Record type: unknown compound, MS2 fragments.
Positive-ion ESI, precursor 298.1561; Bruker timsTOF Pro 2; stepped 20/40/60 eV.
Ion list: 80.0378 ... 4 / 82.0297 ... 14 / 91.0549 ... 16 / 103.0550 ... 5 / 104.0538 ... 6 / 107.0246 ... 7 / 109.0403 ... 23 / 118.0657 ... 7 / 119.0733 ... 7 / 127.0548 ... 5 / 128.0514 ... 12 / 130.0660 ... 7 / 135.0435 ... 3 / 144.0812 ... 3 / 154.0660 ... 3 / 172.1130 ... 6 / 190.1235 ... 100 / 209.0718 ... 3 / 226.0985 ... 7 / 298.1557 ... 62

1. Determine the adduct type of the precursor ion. [M+H]+
2. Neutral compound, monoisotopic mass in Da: 297.1477
3. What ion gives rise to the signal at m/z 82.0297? C4H4NO+
4. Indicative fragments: 91.0549 = benzyl/tropylium
5. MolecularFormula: C17H19N3O2
6. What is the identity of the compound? 5,5-dimethyl-2-phenyl-4-(pyrimidine-5-carbonyl)morpholine
7. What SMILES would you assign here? O1CC(C)(C)N(C(=O)c2cncnc2)CC1c1ccccc1
